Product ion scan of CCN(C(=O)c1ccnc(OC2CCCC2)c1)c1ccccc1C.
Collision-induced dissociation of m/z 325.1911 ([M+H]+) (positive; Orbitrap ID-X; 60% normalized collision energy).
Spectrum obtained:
94.029 245 C5H4NO+
95.036 360 C5H5NO+
96.044 656 C5H6NO+
121.039 593
122.023 748 C6H4NO2+
134.060 352 C8H8NO+
134.096 999 C9H12N+
162.091 269 C10H12NO+
201.102 217 C12H13N2O+
211.087 311 C13H11N2O+
229.097 329 C13H13N2O2+
257.128 791 C15H17N2O2+
